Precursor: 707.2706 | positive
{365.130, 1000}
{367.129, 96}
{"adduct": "[2M+Na]+", "formula": "C19H22N2O2S", "precursor_ion": "C38H44N4NaO4S2+", "instrument": "Bruker timsTOF Pro 2", "collision_energy": "40 eV", "ccs": "251.6"}
